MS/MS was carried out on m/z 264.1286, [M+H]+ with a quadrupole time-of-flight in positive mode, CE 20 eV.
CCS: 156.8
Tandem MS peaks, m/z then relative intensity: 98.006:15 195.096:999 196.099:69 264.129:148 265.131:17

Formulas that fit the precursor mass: C12H17N5S (+3.3 ppm), C11H22ClN3S (-3.7 ppm), C10H19FN3O2P (+5.4 ppm), C11H21NO4S (+8.3 ppm); 13 CHNOPSFCl formulas within 10 ppm
Formula: C12H17N5S
Which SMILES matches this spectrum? c1ncn(CC2CCCCN2Cc2cscn2)n1
